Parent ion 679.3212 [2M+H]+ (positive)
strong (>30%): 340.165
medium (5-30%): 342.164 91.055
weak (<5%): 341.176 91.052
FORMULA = C19H21N3O3
DIAGNOSTIC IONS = 91.055 = benzyl/tropylium
SMILES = O=C(NCCc1cccnc1)C1COCC(=O)N1Cc1ccccc1
INSTRUMENT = Bruker timsTOF Pro 2
COLLISION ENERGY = 40 eV
